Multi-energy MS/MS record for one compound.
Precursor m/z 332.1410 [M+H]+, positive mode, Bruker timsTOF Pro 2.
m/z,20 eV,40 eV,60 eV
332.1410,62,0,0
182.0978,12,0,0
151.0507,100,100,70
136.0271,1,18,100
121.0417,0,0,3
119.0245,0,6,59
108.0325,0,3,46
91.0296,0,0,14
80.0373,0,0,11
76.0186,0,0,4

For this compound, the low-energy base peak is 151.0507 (C7H7N2O2+) and the high-energy base peak is 136.0271 (C6H4N2O2+).
- Base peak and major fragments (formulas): 182.0978 C10H13FNO+; 151.0507 C7H7N2O2+; 136.0271 C6H4N2O2+; 119.0245 C6H3N2O+; 91.0296 C5H3N2+; 80.0373 C4H4N2+
- Assigned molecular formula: C17H18FN3O3
- What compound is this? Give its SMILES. N(C(=O)N1CCOC(c2ccc(F)cc2)C1)c1ccc(OC)nc1
